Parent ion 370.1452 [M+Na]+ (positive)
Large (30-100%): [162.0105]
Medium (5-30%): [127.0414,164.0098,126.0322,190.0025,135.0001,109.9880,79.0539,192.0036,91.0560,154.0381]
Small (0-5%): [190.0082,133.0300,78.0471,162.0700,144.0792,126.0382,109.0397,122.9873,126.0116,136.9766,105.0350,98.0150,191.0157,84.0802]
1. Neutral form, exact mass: 347.1555
2. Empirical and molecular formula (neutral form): C19H25NO3S
3. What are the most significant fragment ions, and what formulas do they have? 190.0082 C10H6O2S+, 162.0105 C7H7NaOS+, 144.0792 C8H11NNa+, 126.0382 C6H8NS+, 126.0322 C7H5NNa+, 79.0539 C6H7+, 78.0471 C6H6+
4. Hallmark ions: 84.0802 = tetrahydropyridinium (piperidine type)
5. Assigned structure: O=C(CSc1ccc2c(c1)OCCO2)N1CCCC2CCCCC21
6. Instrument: Bruker timsTOF Pro 2
7. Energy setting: 60 eV
8. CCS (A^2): 191.7
